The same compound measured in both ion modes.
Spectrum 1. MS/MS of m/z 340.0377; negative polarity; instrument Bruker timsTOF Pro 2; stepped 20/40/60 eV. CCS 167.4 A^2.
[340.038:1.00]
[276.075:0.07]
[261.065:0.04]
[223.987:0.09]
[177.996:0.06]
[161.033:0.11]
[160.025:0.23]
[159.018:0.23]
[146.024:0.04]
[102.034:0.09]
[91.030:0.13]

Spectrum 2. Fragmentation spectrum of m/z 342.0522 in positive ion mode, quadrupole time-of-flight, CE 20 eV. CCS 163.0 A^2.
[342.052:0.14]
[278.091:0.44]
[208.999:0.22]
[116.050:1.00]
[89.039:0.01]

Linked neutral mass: 341.0450 from 340.0377 as [M-H]-, 341.0449 from 342.0522 as [M+H]+
{"formula": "C14H10F3N3O2S", "fragments": "from the [M-H]- precursor, 223.987 C6H3F3N2O2S-, 161.033 C6H4F3N2-, 159.018 C6H2F3N2-, 102.034 C7H4N-, 91.030 C5H3N2-", "smiles": "N#Cc1ccc(CS(=O)(=O)Nc2cccc(C(F)(F)F)n2)cc1"}
